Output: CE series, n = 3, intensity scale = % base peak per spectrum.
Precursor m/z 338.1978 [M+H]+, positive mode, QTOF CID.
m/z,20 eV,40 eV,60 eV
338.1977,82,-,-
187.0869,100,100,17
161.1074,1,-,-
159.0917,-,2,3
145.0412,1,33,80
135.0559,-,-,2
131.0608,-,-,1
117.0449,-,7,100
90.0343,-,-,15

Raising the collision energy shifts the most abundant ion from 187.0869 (C11H11N2O+) to 117.0449 (C7H5N2+).
{"fragments": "187.0869 C11H11N2O+, 145.0412 C8H5N2O+, 117.0449 C7H5N2+, 90.0343 C6H4N+", "formula": "C19H23N5O", "smiles": "CC(C)n1cnc2cc(C(=O)N3CCCC(c4ccn[nH]4)C3)ccc21", "name": "1-(propan-2-yl)-5-[3-(1H-pyrazol-5-yl)piperidine-1-carbonyl]-1H-1,3-benzodiazole"}
